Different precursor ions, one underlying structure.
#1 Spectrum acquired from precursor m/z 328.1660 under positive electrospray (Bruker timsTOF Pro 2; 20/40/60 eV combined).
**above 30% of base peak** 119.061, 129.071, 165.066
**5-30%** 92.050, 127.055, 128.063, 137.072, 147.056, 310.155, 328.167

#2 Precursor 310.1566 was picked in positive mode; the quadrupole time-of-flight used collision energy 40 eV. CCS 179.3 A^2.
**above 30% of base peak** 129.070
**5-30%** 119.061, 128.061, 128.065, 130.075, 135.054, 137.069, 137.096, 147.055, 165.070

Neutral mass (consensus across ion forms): 327.1587 from 328.1660 as [M+H]+, 327.1599 from 310.1566 as [M+H-H2O]+
formula	C18H21N3O3
fragments	from the [M+H-H2O]+ precursor, 137.069 C7H9N2O+; 135.054 C7H7N2O+; 129.070 C10H9+; 128.061 C10H8+; 119.061 C7H7N2+
smiles	O=C(NCC1(O)Cc2ccccc2C1)c1c[nH]nc1C1CCOC1
name	N-[(2-hydroxy-2,3-dihydro-1H-inden-2-yl)methyl]-3-(oxolan-3-yl)-1H-pyrazole-4-carboxamide
